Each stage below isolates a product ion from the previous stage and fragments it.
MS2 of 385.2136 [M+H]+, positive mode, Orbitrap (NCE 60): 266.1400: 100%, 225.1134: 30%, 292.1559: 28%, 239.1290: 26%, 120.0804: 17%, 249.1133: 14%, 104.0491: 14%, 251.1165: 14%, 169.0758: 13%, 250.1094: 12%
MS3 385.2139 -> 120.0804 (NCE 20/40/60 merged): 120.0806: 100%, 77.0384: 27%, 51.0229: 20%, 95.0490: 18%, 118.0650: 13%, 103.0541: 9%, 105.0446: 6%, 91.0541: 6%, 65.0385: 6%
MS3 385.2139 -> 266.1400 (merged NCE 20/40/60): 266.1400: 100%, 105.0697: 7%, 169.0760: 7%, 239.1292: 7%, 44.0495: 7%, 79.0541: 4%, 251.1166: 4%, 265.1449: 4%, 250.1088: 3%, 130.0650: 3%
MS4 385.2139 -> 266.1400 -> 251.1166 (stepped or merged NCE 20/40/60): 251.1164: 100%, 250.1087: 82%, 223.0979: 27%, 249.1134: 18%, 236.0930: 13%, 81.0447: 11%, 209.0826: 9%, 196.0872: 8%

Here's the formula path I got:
C23H25N6+ -(C15H15N5)-> C8H10N+
C23H25N6+ -(C8H9N)-> C15H16N5+ -(CH3)-> C14H13N5+
MolecularFormula: C23H24N6. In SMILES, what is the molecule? Cc1ccc(C)c(-n2ncc3c(N4CCN(c5ccccc5)CC4)ncnc32)c1.
